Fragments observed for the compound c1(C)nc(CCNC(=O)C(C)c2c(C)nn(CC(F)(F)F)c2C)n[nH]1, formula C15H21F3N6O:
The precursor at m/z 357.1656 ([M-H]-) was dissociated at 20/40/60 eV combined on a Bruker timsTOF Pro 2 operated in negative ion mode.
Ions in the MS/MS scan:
strong (>30%): 96.0574 125.0835 [C5H9N4-] 317.1537 [C15H18FN6O-] 357.1661 [C15H20F3N6O-]
medium (5-30%): 297.1485 [C15H17N6O-]
weak (<5%): 95.0495 337.1592 [C15H19F2N6O-]
